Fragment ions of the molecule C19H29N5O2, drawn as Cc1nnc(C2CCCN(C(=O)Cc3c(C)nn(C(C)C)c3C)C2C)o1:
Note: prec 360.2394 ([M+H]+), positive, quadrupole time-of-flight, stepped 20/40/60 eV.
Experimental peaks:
{"peaks": [[109.077, 523, "C6H9N2+"], [137.072, 21, "C7H9N2O+"], [139.088, 233, "C7H11N2O+"], [151.124, 335, "C9H15N2+"], [179.119, 24, "C10H15N2O+"], [182.130, 139, "C9H16N3O+"], [318.193, 39, "C16H24N5O2+"], [360.240, 1000, "C19H30N5O2+"]]}
